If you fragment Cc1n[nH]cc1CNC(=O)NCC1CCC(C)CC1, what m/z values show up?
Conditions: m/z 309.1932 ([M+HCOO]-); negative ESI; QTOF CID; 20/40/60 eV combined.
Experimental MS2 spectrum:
[
263.1878 100
169.1347 63
220.1828 27
93.0463 5
220.1758 5
]
